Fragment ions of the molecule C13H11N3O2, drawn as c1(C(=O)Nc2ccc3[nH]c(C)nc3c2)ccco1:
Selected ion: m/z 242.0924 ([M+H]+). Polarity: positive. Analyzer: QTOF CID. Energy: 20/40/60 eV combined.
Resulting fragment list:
    peak_mz  Height [%]         Ion
===================================
    79.0422           3
    95.0130          16     C5H3O2+
   105.0451           4
   106.0291           4
   108.0447           2
   119.0606           2     C7H7N2+
   120.0685           5
   131.0601           4     C8H7N2+
   132.0589           3
   133.0402           5
   146.0716          13     C8H8N3+
   147.0793          13
   149.0714           6
   174.0667          19    C9H8N3O+
   242.0931         100 C13H12N3O2+
